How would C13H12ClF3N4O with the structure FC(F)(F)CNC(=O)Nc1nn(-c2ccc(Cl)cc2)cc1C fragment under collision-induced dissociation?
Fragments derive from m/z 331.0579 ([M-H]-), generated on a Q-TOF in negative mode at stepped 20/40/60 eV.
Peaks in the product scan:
103.9954:2 162.0126:2 206.0491:100 232.0286:6 271.0385:10 311.0514:27
